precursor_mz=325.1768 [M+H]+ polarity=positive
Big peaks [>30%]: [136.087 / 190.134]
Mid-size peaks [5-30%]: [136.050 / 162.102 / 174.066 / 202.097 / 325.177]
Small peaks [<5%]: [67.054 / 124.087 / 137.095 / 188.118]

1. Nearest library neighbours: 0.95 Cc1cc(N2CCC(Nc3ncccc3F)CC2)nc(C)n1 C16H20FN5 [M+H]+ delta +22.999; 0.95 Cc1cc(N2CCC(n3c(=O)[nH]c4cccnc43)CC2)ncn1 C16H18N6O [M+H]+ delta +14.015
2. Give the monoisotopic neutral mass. 324.1699
3. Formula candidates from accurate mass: C9H21F5N6O (-0.5 ppm), C17H20N6O (-1.0 ppm), C16H30ClFOS (+1.6 ppm), C22H22F2 (+1.7 ppm), C9H22ClFN10 (-1.9 ppm); 17 CHNOPSFCl formulas within 5 ppm
4. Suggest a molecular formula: C17H20N6O
5. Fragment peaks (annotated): 190.134 C11H16N3+; 136.087 C7H10N3+; 136.050 C6H6N3O+
6. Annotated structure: CCc1cc(N2CCC(n3c(=O)[nH]c4cccnc43)CC2)ncn1
7. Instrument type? Orbitrap ID-X
8. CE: NCE 45%
